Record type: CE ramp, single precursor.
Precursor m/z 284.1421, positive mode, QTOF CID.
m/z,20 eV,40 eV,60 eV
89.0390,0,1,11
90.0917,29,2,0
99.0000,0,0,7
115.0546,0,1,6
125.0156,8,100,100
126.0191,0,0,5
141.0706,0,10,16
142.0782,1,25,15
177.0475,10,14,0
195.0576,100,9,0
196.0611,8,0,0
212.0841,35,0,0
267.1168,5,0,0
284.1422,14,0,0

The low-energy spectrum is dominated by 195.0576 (C11H12ClO+), the high-energy spectrum by 125.0156 (C7H6Cl+).
1. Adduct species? [M+H]+
2. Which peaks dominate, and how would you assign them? 212.0841 C11H15ClNO+; 195.0576 C11H12ClO+; 177.0475 C11H10Cl+; 142.0782 C11H10+; 141.0706 C11H9+; 125.0156 C7H6Cl+; 90.0917 C4H12NO+; 89.0390 C7H5+
3. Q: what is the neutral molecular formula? C15H22ClNO2
4. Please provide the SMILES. CC(CC(=O)NC(C)(C)CO)Cc1ccc(Cl)cc1
5. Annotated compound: 4-(4-chlorophenyl)-N-(1-hydroxy-2-methylpropan-2-yl)-3-methylbutanamide
